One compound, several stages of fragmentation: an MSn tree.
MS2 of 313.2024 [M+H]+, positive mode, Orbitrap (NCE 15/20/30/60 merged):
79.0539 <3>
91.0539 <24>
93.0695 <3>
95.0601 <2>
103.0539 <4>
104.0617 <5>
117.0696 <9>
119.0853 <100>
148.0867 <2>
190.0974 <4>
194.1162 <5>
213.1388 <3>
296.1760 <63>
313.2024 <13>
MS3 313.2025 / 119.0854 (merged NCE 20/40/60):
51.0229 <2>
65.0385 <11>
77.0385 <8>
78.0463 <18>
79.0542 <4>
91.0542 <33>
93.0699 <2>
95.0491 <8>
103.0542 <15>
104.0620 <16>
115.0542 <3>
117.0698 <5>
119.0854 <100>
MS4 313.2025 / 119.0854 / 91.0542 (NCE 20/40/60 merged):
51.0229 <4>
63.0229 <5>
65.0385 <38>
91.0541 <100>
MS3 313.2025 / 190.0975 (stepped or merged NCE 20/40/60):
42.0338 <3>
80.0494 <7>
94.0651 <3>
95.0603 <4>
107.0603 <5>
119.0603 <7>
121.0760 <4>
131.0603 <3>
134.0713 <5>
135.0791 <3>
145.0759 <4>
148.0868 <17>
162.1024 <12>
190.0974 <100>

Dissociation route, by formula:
C18H25N4O+, minus C9H14N4O gives C9H11+, minus C2H4 gives C7H7+
C18H25N4O+, minus C8H13N gives C10H12N3O+
1. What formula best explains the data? C18H24N4O
2. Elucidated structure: CCc1cccc(CNC2CCC(=O)NC2c2cnn(C)c2)c1
